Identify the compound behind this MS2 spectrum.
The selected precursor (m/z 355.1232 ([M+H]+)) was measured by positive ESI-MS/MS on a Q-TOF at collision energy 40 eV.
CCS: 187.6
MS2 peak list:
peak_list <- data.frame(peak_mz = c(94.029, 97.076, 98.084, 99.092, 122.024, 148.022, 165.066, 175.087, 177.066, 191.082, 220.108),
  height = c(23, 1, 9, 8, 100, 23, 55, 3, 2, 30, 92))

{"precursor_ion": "C18H19N4O2S+", "formula": "C18H18N4O2S", "smiles": "O=C(c1cncc(O)c1)N1CCN(Cc2nc3ccccc3s2)CC1", "name": "5-{4-[(1,3-benzothiazol-2-yl)methyl]piperazine-1-carbonyl}pyridin-3-ol"}
